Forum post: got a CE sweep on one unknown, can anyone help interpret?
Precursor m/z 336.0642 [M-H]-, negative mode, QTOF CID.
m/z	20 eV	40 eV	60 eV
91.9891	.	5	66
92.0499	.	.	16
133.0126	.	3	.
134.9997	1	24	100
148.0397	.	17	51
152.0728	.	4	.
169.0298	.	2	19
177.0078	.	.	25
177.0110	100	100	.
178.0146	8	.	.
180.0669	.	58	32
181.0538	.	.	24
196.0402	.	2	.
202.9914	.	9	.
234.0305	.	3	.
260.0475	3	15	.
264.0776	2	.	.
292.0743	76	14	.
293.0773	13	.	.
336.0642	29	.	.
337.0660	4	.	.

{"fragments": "292.0743 C15H15ClNO3-; 260.0475 C14H11ClNO2-; 180.0669 C9H10NO3-; 177.0110 C10H6ClO-; 169.0298 C11H5O2-; 148.0397 C8H6NO2-", "formula": "C16H16ClNO5", "name": "2-{1-[5-(2-chlorophenyl)furan-2-yl]-N-(2-methoxyethyl)formamido}acetic acid", "smiles": "COCCN(CC(=O)O)C(=O)c1ccc(-c2ccccc2Cl)o1"}
